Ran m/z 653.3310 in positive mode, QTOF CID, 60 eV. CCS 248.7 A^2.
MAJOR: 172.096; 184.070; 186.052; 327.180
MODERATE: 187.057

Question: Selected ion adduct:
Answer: [2M+H]+
Question: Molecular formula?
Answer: C19H22N2O3
Question: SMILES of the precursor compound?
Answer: Cc1ccc(-c2ocnc2C(=O)N2CC3CCCC(C2)C3O)cc1
